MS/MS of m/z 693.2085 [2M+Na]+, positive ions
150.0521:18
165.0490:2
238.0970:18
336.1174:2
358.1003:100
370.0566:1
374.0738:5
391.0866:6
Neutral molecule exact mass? 335.1104. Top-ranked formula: C16H18FN3O2S. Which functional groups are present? aniline nitrogen; sulfonamide; benzene ring; pyrazole; aryl fluoride. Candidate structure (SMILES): Cn1nccc1S(=O)(=O)N1CC2(CCCC2)c2cccc(F)c21. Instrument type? Bruker timsTOF Pro 2. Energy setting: stepped 20/40/60 eV. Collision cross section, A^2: 245.7.
